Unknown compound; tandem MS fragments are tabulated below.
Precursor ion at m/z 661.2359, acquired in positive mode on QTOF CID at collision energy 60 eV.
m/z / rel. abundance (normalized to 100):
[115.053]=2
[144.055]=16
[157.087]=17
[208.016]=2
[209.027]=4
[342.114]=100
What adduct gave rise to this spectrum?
[2M+Na]+
Which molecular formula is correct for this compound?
C17H21NO3S
Best-matching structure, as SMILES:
CCc1cccc(C)c1NS(=O)(=O)c1cc(C)ccc1OC
